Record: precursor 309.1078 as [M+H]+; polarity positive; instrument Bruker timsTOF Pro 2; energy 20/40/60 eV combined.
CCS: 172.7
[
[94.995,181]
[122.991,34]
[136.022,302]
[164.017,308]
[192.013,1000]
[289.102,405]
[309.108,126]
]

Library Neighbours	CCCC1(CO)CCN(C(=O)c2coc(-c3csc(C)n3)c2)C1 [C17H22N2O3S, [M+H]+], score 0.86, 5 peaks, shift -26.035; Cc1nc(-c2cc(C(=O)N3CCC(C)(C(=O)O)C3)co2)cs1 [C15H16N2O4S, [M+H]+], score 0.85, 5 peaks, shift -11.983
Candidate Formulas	C8H17FN8S2 (+1.2 ppm), C15H14F6 (+1.8 ppm), C15H17FN2O2S (+3.4 ppm), C13H19F2O4P (+5.3 ppm), C14H16F4O3 (-9.8 ppm); 57 CHNOPSFCl formulas within 10 ppm
Formula	C15H17FN2O2S
Fragments	289.102 C15H17N2O2S+, 192.013 C9H6NO2S+
Smiles	Cc1nc(-c2cc(C(=O)N3CCCC(C)(F)C3)co2)cs1
